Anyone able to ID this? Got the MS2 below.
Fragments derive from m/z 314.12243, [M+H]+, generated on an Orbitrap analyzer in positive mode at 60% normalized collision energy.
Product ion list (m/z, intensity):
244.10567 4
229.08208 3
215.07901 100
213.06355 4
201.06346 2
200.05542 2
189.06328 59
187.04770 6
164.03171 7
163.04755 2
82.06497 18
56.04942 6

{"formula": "C13H14F3N5O", "smiles": "FC(F)(F)c1ccc(N2CCN(Cc3nnco3)CC2)nc1"}
